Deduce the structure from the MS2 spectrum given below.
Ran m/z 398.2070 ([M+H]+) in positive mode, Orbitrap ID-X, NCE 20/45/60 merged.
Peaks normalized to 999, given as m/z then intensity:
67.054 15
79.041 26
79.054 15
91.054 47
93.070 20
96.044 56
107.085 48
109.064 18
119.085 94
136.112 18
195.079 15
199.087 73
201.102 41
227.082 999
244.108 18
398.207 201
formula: C22H27N3O4
smiles: Cc1cc(Oc2ccncc2)ccc1NC(=O)NCC12CCC(CO)(CC1)OC2
